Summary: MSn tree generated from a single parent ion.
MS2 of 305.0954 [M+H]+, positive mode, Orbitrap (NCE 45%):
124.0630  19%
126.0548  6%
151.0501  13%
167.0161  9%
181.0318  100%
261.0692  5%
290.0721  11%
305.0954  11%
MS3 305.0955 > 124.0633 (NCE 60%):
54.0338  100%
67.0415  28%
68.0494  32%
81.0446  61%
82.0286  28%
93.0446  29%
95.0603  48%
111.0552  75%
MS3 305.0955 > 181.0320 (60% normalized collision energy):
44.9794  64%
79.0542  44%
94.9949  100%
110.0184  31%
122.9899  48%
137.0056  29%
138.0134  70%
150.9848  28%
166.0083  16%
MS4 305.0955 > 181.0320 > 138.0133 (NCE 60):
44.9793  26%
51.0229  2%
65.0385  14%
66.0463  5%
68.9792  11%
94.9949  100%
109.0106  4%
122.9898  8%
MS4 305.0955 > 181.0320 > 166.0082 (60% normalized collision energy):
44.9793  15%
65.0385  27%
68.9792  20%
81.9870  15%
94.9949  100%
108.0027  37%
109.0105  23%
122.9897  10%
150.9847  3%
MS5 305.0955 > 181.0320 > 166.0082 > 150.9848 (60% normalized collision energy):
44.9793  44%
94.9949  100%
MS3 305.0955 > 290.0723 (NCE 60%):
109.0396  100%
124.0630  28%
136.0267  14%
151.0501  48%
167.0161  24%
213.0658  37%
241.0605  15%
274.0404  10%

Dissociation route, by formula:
C15H17N2O3S+ -(C9H9O2S)-> C6H8N2O+
C15H17N2O3S+ -(C6H8N2O)-> C9H9O2S+ -(C2H3O)-> C7H6OS+
C15H17N2O3S+ -(C6H8N2O)-> C9H9O2S+ -(CH3)-> C8H6O2S+ -(CH3)-> C7H3O2S+
C15H17N2O3S+ -(CH3)-> C14H14N2O3S+
Which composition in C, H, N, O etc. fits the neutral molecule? C15H16N2O3S. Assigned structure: C(=O)(Nc1ccc(OC)nc1)c1ccc(SC)cc1OC.
